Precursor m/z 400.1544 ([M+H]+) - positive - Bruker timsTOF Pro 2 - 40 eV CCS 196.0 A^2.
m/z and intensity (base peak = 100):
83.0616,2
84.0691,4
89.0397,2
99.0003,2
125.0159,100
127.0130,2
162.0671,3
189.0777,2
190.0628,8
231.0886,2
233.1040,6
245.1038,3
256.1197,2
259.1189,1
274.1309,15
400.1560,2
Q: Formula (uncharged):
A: C20H22ClN5O2
Q: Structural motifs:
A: amide, tertiary amine, benzene ring, pyridine, piperazine, pyrazole, aryl chloride
Q: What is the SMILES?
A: Cc1cc(C(=O)N2CCN(Cc3ccc(Cl)cc3)CC2)c2c(=O)[nH]n(C)c2n1
